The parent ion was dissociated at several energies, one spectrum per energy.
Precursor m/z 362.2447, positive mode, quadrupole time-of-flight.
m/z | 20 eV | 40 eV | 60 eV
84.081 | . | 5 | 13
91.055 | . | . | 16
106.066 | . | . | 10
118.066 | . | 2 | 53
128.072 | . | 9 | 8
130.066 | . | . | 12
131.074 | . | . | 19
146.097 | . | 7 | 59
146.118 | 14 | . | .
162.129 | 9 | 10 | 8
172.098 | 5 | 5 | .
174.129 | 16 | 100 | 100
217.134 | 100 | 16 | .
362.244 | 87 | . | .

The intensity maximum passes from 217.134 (C13H17N2O+) at low energy to 174.129 (C12H16N+) at high energy.
{"adduct": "[M+H]+", "fragments": "217.134 C13H17N2O+, 174.129 C12H16N+, 146.118 C7H16NO2+, 146.097 C10H12N+, 131.074 C9H9N+, 130.066 C9H8N+, 118.066 C8H8N+, 91.055 C7H7+", "formula": "C20H31N3O3", "name": "3-(2-hydroxyethoxy)-N-{[2-(piperidin-1-yl)phenyl]methyl}piperidine-1-carboxamide", "smiles": "O=C(NCc1ccccc1N1CCCCC1)N1CCCC(OCCO)C1"}
